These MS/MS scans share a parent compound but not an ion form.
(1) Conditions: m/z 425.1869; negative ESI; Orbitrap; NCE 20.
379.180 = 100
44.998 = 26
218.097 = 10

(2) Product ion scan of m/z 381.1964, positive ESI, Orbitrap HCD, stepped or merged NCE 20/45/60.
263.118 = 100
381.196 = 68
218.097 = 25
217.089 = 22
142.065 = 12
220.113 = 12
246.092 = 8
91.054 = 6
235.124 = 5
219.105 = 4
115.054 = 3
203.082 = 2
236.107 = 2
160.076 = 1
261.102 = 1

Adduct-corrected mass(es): 380.1887 from 425.1869 as [M+HCOO]-; 380.1891 from 381.1964 as [M+H]+.
Formula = C26H24N2O
Fragments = from the [M+H]+ precursor, 263.118 C17H15N2O+; 220.113 C16H14N+; 218.097 C16H12N+; 217.089 C16H11N+; 142.065 C10H8N+
Smiles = C(C)C(NC(=O)c1c(C)c(-c2ccccc2)nc2ccccc12)c1ccccc1
